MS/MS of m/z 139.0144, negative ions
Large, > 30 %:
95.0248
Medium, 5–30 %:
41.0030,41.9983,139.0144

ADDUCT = [M-H]-
CANDIDATE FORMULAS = C3H6F2N2S (-2.1 ppm), C5H4N2O3 (-3.7 ppm)
FORMULA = C5H4N2O3
DIAGNOSTIC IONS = 41.9983 = cyanate
GROUPS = carboxylic acid, pyrimidine
SMILES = O=c1[nH]cncc1C(=O)O
INSTRUMENT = Orbitrap ID-X, MSn scans merged into one pseudo-MS2
COLLISION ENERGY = merged NCE 20/30/40/60
